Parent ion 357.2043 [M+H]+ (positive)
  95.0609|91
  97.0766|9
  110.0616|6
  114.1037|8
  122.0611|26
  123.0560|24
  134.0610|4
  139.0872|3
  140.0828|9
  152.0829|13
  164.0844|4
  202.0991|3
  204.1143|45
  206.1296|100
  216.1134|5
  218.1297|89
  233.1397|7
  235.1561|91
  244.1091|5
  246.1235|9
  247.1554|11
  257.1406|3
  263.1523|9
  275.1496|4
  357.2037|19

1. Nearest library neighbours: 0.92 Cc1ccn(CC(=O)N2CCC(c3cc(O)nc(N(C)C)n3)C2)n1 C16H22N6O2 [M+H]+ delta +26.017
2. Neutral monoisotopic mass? 356.1961
3. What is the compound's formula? C18H24N6O2
4. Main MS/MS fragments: 247.1554 C13H19N4O+; 235.1561 C12H19N4O+; 218.1297 C12H16N3O+; 206.1296 C11H16N3O+; 204.1143 C11H14N3O+; 152.0829 C7H10N3O+; 123.0560 C6H7N2O+; 95.0609 C5H7N2+
5. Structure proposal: N1(C(=O)Cn2nccc2C)CCC(c2cc(O)nc(N3CCCC3)n2)C1
6. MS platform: Bruker timsTOF Pro 2
7. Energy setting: 40 eV
8. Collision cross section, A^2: 176.9
